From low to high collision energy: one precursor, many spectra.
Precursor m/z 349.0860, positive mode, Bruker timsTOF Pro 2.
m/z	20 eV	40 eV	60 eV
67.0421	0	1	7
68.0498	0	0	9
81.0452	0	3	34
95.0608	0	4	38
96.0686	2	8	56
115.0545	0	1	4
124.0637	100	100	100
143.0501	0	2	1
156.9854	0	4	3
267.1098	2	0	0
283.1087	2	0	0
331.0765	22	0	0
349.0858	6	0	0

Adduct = [M+H]+
Fragments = 331.0765 C16H15N2O4S+; 124.0637 C6H8N2O+; 96.0686 C5H8N2+; 95.0608 C5H7N2+; 81.0452 C4H5N2+
Formula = C16H16N2O5S
Smiles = Cn1cccc(NS(=O)(=O)c2cc(C(=O)O)cc3c2CCC3)c1=O
